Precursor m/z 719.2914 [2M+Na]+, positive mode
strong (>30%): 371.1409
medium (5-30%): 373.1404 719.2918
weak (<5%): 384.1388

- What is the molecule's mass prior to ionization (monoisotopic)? 348.1508
- Deduce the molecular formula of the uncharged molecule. C18H24N2O3S
- Instrument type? Bruker timsTOF Pro 2
- Collision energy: 20 eV
- CCS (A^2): 264.4
